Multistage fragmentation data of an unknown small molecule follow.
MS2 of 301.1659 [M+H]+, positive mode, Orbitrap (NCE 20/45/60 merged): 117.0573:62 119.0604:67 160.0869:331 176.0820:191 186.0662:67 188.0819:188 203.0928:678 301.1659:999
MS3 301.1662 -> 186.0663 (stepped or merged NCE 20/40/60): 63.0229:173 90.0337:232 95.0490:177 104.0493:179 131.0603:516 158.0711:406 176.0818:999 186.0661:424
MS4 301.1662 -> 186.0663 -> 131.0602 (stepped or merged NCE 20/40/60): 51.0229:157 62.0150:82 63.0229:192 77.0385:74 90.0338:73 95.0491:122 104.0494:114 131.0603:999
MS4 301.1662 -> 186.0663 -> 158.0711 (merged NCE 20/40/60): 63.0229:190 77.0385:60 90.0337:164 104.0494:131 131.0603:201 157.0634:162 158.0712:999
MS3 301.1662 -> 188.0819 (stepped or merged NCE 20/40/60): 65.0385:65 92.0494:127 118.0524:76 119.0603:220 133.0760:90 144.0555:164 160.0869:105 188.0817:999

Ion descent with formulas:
C16H21N4O2+ -(C6H13NO)-> C10H8N3O+ -(C2HNO)-> C8H7N2+
C16H21N4O2+ -(C6H13NO)-> C10H8N3O+ -(CO)-> C9H8N3+
C16H21N4O2+ -(C6H11NO)-> C10H10N3O+
1. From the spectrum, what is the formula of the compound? C16H20N4O2
2. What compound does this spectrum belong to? 5-(1-methyl-1H-pyrazol-4-yl)-N-[(1r,4r)-4-hydroxycyclohexyl]pyridine-3-carboxamide
3. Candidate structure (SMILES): Cn1cc(-c2cncc(C(=O)NC3CCC(O)CC3)c2)cn1
